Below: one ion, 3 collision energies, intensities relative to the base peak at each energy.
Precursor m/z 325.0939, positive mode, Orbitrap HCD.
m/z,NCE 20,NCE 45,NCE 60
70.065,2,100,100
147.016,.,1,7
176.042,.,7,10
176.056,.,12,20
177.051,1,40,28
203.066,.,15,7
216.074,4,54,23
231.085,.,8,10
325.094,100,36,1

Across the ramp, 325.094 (C11H16F3N4O2S+) is the base peak at the low end and 70.065 (C4H8N+) at the high end.
Note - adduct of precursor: [M+H]+
Fragment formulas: 231.085 C9H10F3N4+; 216.074 C9H9F3N3+; 70.065 C4H8N+
From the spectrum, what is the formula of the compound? C11H15F3N4O2S
Any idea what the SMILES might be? CN(C1CCN(c2cc(C(F)(F)F)ncn2)C1)S(C)(=O)=O
